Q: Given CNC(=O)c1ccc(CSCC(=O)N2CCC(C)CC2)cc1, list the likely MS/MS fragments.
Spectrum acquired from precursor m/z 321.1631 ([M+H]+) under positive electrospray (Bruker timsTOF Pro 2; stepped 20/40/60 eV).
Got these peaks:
major (30-100%): m/z 120.081	148.076	290.121
moderate (5-30%): m/z 100.112	121.011	149.006	321.164
minor (0-5%): m/z 90.047
